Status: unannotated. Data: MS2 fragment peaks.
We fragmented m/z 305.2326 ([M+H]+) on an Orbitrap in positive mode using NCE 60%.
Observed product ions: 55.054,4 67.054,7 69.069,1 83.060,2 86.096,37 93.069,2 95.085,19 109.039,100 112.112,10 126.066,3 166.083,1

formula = C17H28N4O
smiles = Cc1[nH]ncc1C(=O)NCC1(N2CCCCC2)CCCCC1
